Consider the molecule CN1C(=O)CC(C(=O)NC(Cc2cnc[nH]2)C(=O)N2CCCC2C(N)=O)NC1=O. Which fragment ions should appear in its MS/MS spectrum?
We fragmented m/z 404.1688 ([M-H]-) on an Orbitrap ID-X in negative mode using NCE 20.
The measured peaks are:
m/z: 179.056; ab: 1.000; ion: C7H7N4O2- / m/z: 250.130; ab: 0.814; ion: C11H16N5O2- / m/z: 293.136; ab: 0.279; ion: C12H17N6O3- / m/z: 135.067; ab: 0.236 / m/z: 290.088; ab: 0.108; ion: C12H12N5O4- / m/z: 246.098; ab: 0.091; ion: C11H12N5O2- /
m/z: 136.051; ab: 0.082; ion: C6H6N3O- / m/z: 233.103; ab: 0.073; ion: C11H13N4O2- / m/z: 404.168; ab: 0.069; ion: C17H22N7O5- / m/z: 232.119; ab: 0.051 / m/z: 108.056; ab: 0.044; ion: C5H6N3- / m/z: 361.162; ab: 0.043; ion: C16H21N6O4- /
m/z: 203.093; ab: 0.040 / m/z: 247.083; ab: 0.040; ion: C11H11N4O3- / m/z: 275.125; ab: 0.034; ion: C12H15N6O2- / m/z: 178.061; ab: 0.032; ion: C8H8N3O2-
